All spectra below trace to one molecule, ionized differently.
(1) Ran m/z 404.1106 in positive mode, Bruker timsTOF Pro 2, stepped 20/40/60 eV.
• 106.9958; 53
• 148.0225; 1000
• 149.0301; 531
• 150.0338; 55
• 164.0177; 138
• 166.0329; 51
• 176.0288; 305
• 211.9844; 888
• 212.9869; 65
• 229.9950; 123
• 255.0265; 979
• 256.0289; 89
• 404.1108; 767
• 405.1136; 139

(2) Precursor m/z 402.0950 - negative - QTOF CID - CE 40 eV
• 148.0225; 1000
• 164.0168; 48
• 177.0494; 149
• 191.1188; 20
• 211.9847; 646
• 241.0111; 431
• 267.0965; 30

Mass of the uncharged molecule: 403.1033 from 404.1106 as [M+H]+; 403.1023 from 402.0950 as [M-H]-.
{"formula": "C19H21N3O3S2", "fragments": "from the [M+H]+ precursor, 211.9844 C8H6NO2S2+; 149.0301 C8H7NS+; 148.0225 C8H6NS+", "smiles": "CCc1ccccc1NC(=O)CN(C)S(=O)(=O)c1ccc2nc(C)sc2c1"}
